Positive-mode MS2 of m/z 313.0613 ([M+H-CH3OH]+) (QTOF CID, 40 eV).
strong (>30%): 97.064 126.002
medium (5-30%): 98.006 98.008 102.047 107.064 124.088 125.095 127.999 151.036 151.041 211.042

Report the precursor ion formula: C14H12F3N2OS+
Which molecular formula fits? C15H15F3N2O2S
Sum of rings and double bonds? 8
What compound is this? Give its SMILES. COCC(NC(=O)c1scnc1C)c1cccc(C(F)(F)F)c1
